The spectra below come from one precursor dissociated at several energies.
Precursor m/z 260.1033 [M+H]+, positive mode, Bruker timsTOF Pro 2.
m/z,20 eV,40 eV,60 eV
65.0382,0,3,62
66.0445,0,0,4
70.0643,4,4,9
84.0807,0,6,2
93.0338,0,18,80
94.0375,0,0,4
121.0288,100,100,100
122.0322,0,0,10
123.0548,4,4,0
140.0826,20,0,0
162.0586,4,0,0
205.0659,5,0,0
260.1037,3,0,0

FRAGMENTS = 140.0826 C6H10N3O+; 121.0288 C7H5O2+; 93.0338 C6H5O+; 65.0382 C5H5+
FORMULA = C13H13N3O3
SMILES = O=C(NC1(c2ncon2)CCC1)c1ccccc1O
